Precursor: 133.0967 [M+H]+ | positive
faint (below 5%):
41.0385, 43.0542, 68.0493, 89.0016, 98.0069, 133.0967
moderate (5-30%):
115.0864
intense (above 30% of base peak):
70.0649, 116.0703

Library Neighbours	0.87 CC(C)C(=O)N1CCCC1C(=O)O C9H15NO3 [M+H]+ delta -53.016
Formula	C5H12N2O2
Class	Organic acids and derivatives > Carboxylic acids and derivatives > Amino acids, peptides, and analogues
Np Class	Amino acids and Peptides; Small peptides
Smiles	NCCCC(N)C(=O)O
Name	L-ornithine
Reported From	Caenorhabditis elegans, Homo sapiens and others
Instrument	Orbitrap ID-X, MSn scans merged into one pseudo-MS2
Collision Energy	merged NCE 15/20/40/60
